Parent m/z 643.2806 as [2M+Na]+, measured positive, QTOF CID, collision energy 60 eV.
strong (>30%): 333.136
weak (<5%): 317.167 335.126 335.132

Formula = C14H22N4O2S
